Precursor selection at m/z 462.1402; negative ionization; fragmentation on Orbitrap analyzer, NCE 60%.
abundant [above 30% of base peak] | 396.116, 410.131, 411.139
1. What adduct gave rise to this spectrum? [M+Cl]-
2. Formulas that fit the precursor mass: C23H23F2N3O3 (+0.1 ppm), C16H31FN3O5PS (+0.4 ppm), C15H25ClF3N7O2 (-0.6 ppm), C14H29ClF3N3O6 (+2.6 ppm), C15H30FN5O4S2 (-3.6 ppm); 74 CHNOPSFCl formulas within 5 ppm
3. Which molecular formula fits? C23H23F2N3O3
4. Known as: N-(3,4-DIFLUOROPHENYL)-6,7-DIMETHOXY-2-(PIPERIDINE-1-CARBONYL)QUINOLIN-4-AMINE
5. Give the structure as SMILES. COc1cc2nc(C(=O)N3CCCCC3)cc(Nc3ccc(F)c(F)c3)c2cc1OC
